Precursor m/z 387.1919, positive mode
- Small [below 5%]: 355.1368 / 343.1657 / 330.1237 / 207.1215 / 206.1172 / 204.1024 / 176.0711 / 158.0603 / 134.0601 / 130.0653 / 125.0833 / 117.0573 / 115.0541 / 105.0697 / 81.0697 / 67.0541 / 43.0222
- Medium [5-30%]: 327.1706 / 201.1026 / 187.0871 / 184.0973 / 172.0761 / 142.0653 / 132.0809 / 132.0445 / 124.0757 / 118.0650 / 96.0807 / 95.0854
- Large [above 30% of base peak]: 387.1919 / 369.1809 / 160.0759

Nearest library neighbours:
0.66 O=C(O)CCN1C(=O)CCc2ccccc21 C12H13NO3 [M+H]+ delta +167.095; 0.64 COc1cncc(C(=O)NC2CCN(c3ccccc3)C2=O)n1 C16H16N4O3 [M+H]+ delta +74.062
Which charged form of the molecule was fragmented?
[M+NH4]+
Proposed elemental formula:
C21H23NO5
Identify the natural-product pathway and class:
Alkaloids > Tyrosine alkaloids > Isoquinoline alkaloids
Which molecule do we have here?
Fumaritridine
Which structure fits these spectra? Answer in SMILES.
COc1cc2c(cc1O)C1(OC)Cc3ccc4c(c3C1N(C)CC2)OCO4
Documented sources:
Fumaria rostellata
Instrument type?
Orbitrap ID-X
Which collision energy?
stepped or merged NCE 20/45/60
